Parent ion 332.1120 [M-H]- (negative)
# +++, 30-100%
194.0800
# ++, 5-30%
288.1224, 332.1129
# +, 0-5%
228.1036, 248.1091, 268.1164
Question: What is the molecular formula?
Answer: C15H18F3NO4
Question: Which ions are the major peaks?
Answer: 288.1224 C14H17F3NO2-, 194.0800 C8H11F3NO-
Question: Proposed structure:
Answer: Cc1cc(CNC(=O)C2CCCC(C(F)(F)F)C2)oc1C(=O)O
Question: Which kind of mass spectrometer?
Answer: Bruker timsTOF Pro 2
Question: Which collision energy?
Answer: 20/40/60 eV combined
Question: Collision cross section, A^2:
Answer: 182.7
